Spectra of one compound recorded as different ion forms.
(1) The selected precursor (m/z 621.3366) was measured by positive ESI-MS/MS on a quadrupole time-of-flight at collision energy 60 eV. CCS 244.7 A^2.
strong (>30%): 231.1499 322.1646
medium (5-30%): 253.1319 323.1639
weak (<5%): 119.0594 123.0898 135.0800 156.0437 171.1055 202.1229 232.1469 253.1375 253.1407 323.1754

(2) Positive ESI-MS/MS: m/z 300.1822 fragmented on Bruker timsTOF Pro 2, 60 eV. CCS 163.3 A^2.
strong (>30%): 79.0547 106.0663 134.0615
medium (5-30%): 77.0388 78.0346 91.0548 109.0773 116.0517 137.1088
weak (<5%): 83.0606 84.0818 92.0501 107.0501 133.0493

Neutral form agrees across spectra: 299.1737 from 621.3366 as [2M+Na]+; 299.1749 from 300.1822 as [M+H]+.
formula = C16H21N5O
fragments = from the [M+H]+ precursor, 134.0615 C8H8NO+, 106.0663 C7H8N+, 91.0548 C7H7+, 79.0547 C6H7+, 77.0388 C6H5+
smiles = NC(=O)c1cccc(CN2CCCCC2Cn2ccnn2)c1
name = 3-({2-[(1H-1,2,3-triazol-1-yl)methyl]piperidin-1-yl}methyl)benzamide
